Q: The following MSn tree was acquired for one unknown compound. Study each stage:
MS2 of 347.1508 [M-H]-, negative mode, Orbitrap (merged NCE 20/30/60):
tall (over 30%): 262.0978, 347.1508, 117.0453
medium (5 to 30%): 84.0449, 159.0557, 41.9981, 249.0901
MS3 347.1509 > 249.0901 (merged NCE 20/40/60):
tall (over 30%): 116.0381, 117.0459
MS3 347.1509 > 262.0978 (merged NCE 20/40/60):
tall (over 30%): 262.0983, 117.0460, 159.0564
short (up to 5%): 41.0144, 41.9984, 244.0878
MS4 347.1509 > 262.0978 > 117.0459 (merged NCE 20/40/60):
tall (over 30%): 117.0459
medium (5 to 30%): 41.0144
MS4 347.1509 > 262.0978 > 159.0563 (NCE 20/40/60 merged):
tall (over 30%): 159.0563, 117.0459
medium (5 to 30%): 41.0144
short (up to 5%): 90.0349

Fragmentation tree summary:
C20H19N4O2- -(C5H8NO)-> C15H11N3O-
C20H19N4O2- -(C4H7NO)-> C16H12N3O- -(C9H7NO)-> C7H5N2-
C20H19N4O2- -(C4H7NO)-> C16H12N3O- -(C7H5N)-> C9H7N2O-
Based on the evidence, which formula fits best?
C20H20N4O2
Structure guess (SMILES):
O=C(NC(CN1CCCC1=O)c1ccccc1)c1cccc2cn[nH]c12
